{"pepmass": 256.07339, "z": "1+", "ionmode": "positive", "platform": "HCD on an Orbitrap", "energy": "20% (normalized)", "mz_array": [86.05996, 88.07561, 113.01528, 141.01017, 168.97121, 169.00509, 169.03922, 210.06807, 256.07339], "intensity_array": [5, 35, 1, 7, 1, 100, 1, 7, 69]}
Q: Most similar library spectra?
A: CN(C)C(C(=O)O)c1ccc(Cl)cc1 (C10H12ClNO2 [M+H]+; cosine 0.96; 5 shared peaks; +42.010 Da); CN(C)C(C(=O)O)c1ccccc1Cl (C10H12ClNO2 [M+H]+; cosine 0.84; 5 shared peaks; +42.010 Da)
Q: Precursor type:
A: [M+H]+
Q: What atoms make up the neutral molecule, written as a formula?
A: C12H14ClNO3
Q: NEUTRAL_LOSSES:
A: C4H9NO (morpholine) to 169.00509
Q: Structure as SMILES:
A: C(=O)(O)C(c1ccc(Cl)cc1)N1CCOCC1
